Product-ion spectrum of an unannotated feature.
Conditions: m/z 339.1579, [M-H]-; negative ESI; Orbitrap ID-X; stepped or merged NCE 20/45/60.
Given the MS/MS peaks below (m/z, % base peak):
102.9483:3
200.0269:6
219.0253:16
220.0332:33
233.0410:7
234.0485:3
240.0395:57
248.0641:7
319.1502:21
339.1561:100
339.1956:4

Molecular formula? C19H23F3O2. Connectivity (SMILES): c1c(O)c(O)cc2c1C(C(F)(F)F)=CC2=CCCCCCCCC. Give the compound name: (E/Z)-E64FC26.
